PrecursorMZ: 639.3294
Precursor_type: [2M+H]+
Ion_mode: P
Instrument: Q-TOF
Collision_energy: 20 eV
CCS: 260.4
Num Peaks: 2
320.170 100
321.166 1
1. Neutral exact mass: 319.1620
2. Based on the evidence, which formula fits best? C13H20F3N5O
